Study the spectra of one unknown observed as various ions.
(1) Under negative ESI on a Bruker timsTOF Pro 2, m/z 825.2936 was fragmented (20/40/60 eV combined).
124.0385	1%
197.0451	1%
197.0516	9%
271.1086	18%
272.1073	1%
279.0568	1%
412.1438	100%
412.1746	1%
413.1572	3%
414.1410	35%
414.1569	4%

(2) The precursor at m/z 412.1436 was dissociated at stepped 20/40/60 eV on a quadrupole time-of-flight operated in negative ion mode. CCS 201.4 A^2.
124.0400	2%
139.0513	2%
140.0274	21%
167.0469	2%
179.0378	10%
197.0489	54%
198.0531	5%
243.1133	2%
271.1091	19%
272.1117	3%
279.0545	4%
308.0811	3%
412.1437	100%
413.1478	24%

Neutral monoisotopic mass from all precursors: 413.1504 from 825.2936 as [2M-H]-, 413.1509 from 412.1436 as [M-H]-.
Which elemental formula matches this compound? C22H24ClN3O3
Give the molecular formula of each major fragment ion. from the [2M-H]- precursor, 412.1438 C22H23ClN3O3-; 271.1086 C15H15N2O3-
Common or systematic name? N-(3-chloro-2-methylphenyl)-2-{[5-oxo-1-(2-phenylethyl)pyrrolidin-3-yl]formamido}acetamide
Suggested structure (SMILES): c1ccc(NC(=O)CNC(=O)C2CC(=O)N(CCc3ccccc3)C2)c(C)c1Cl
